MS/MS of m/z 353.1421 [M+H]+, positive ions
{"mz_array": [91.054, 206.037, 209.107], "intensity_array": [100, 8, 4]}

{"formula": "C21H21ClN2O", "fragments": "209.107 C14H13N2+, 206.037 C11H9ClNO+, 91.054 C7H7+", "diagnostic_ions": "91.054 = benzyl/tropylium", "smiles": "OC1(c2cc3ccccc3nc2Cl)CCN(Cc2ccccc2)CC1", "instrument": "Orbitrap ID-X", "collision_energy": "NCE 45"}
